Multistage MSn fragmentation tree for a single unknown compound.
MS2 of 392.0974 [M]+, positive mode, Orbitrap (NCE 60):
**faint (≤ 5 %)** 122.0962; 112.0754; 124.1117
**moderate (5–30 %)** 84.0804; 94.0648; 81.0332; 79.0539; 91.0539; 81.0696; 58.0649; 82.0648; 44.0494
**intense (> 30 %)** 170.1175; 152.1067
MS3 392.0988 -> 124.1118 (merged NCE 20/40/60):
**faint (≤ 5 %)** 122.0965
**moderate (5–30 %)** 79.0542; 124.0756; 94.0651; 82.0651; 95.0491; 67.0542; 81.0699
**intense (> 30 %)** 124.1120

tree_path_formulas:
C19H22NO4S2+ -(C11H8O4S2)-> C8H14N+
1. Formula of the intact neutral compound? C19H22NO4S2+
2. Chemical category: Oxazinanes / Morpholines
3. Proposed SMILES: C[N+]1(C)C2CC(OC(=O)C(O)(c3cccs3)c3cccs3)CC1C1OC12
4. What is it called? Tiotropium
